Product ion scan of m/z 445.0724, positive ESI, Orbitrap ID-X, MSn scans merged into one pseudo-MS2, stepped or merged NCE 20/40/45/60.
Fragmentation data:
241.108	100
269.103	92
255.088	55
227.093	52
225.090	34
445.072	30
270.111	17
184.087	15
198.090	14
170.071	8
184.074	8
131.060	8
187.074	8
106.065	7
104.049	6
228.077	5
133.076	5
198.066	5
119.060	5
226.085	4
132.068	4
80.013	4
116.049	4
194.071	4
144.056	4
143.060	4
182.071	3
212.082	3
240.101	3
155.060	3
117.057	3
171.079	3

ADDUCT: [M+H]+
NEUTRAL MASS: 444.0659
FORMULA: C20H17ClN4O4S
SMILES: COc1ccc2nc(-c3ccc(OC)c(NS(=O)(=O)c4ccccc4Cl)c3)cn2n1
